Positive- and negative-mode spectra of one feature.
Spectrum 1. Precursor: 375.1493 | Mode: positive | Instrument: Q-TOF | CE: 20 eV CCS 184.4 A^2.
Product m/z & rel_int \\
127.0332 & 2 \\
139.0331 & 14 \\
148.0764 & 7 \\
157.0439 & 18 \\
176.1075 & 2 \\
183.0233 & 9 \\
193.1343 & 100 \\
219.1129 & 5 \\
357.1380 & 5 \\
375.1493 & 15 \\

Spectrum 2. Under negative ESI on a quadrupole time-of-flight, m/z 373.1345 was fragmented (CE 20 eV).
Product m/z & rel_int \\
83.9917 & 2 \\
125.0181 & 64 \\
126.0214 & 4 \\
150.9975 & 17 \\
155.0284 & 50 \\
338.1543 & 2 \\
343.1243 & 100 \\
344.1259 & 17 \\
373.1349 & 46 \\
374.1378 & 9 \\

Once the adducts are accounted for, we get 374.1420 from 375.1493 as [M+H]+; 374.1418 from 373.1345 as [M-H]-.
Formula: C18H22N4O3S
Fragments: from the [M-H]- precursor, 343.1243 C17H19N4O2S-; 155.0284 C6H7N2OS-; 150.9975 C6H3N2OS-; 125.0181 C5H5N2S-
Smiles: CN(C)C(=O)c1cccc(CCNC(=O)Nc2nc3c(s2)COCC3)c1
Name: N,N-dimethyl-3-{2-[({4H,6H,7H-pyrano[4,3-d][1,3]thiazol-2-yl}carbamoyl)amino]ethyl}benzamide
